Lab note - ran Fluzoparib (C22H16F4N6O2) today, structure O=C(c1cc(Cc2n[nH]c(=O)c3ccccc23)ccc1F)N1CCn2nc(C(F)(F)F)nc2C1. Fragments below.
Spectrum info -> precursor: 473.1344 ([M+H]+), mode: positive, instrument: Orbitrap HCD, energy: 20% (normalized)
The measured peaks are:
Intense, >30%: 281.0718 [C16H10FN2O2+]	473.1341 [C22H17F4N6O2+] | Moderate, 5-30%: 323.0947	453.1276 [C22H16F3N6O2+] | Faint, <5%: 137.0395 [C8H6FO+]	305.0828
